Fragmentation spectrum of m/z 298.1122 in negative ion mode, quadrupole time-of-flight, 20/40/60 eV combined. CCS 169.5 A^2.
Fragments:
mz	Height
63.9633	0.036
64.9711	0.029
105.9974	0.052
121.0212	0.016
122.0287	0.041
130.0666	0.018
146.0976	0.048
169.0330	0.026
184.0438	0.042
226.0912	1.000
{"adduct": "[M-H]-", "neutral_mass": "299.1191", "precursor_ion": "C14H20NO4S-", "fragments": "226.0912 C11H16NO2S-; 184.0438 C8H10NO2S-; 122.0287 C3H8NO2S-; 105.9974 C2H4NO2S-; 63.9633 O2S-", "formula": "C14H21NO4S", "rdbe": "5", "groups": "carboxylic acid; sulfonamide; benzene ring", "smiles": "S(=O)(=O)(c1ccccc1CC)N(CCC(=O)O)C(C)C"}
